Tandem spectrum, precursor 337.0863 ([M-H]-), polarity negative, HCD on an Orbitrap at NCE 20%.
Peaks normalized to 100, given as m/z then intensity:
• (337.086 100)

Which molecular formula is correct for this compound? C15H18N2O5S.
